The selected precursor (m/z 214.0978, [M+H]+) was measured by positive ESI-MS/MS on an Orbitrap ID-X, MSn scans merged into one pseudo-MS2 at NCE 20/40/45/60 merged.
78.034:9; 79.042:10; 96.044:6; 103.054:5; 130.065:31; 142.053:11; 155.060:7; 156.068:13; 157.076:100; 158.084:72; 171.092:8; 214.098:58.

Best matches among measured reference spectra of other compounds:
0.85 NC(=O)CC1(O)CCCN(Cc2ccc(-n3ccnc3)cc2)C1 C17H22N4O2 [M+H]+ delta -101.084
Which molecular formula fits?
C12H11N3O
What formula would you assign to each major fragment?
158.084 C10H10N2+, 157.076 C10H9N2+, 156.068 C10H8N2+
Name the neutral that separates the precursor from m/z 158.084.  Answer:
C2H2NO
Double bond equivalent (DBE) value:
9
Molecule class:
Pyrrolopyridines
Molecular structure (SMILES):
O=C1NCCc2[nH]c(-c3ccncc3)cc21
